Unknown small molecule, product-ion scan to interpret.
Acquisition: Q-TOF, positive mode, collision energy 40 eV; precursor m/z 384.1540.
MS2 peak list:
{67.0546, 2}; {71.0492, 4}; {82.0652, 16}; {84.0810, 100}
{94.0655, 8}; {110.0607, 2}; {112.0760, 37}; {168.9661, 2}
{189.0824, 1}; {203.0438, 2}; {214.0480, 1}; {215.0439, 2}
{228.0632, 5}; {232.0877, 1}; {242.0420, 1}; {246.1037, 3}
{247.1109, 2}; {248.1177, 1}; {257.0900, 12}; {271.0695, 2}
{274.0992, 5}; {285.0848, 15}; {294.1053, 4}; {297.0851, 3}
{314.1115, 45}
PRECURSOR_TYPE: [M+H]+. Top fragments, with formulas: 314.1115 C14H15F3N3O2+; 294.1053 C14H14F2N3O2+; 285.0848 C13H12F3N2O2+; 257.0900 C12H12F3N2O+; 112.0760 C6H10NO+; 94.0655 C6H8N+; 84.0810 C5H10N+; 82.0652 C5H8N+. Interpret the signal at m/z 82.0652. C5H8N+. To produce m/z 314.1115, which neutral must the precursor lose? C4H6O. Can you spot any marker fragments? 84.0810 = tetrahydropyridinium (piperidine type). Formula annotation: C18H20F3N3O3. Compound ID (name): 1-(3-{3-[5-(difluoromethoxy)-2-fluorophenyl]-1,2,4-oxadiazol-5-yl}piperidin-1-yl)butan-1-one. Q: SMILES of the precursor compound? CCCC(=O)N1CCCC(c2nc(-c3cc(OC(F)F)ccc3F)no2)C1.
